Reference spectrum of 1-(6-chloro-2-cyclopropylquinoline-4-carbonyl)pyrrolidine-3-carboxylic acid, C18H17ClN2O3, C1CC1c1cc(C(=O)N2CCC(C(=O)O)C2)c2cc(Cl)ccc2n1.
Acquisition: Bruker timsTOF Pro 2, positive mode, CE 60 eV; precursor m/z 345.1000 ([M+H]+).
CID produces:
140.0503: 23.9 C10H6N+
141.0579: 29.2 C10H7N+
154.0659: 17.4 C11H8N+
162.0112: 53.1 C9H5ClN+
163.0186: 22.6
164.0274: 13.5 C9H7ClN+
167.0737: 91.4 C12H9N+
168.0807: 60.3 C12H10N+
169.0886: 20.5 C12H11N+
176.0274: 50.6 C10H7ClN+
188.0269: 37.6 C11H7ClN+
202.0429: 52.1 C12H9ClN+
203.0501: 100.0
204.0577: 99.6 C12H11ClN+
218.0738: 15.6
231.0688: 10.0 C13H12ClN2+
